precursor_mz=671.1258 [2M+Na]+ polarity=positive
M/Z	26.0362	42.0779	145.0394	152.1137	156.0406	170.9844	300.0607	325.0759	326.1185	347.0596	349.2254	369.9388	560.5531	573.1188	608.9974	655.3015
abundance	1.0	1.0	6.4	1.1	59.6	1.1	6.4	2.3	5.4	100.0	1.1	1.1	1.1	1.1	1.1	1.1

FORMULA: C16H12N4O2S
PRECURSOR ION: C32H24N8NaO4S2+
SMILES: O=S(=O)(Nc1nnc2ccccn12)c1cccc2ccccc12
INSTRUMENT: Bruker timsTOF Pro 2
COLLISION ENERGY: 60 eV
CCS: 254.1
